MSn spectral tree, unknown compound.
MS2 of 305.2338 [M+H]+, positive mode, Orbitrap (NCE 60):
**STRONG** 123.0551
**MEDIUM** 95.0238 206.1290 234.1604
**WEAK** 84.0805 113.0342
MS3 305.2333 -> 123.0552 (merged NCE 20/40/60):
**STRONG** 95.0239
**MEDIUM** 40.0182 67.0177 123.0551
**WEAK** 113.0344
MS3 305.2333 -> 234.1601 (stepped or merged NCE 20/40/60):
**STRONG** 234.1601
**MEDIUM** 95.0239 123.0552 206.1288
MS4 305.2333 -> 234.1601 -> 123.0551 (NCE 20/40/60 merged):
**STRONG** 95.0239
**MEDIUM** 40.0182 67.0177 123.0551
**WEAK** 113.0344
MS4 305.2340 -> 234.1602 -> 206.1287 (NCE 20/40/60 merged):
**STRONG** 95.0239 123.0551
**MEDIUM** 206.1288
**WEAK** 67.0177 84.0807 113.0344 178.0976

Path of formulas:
C17H29N4O+ -(C11H22N2)-> C6H7N2O+
C17H29N4O+ -(C4H9N)-> C13H20N3O+ -(C7H13N)-> C6H7N2O+
C17H29N4O+ -(C4H9N)-> C13H20N3O+ -(C2H4)-> C11H16N3O+
- Which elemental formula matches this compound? C17H28N4O
- Title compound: 1-(1-ETHYL-1H-PYRAZOLE-5-CARBONYL)-2-[2-(PYRROLIDIN-1-YL)ETHYL]PIPERIDINE
- Any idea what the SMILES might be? CCn1nccc1C(=O)N1CCCCC1CCN1CCCC1
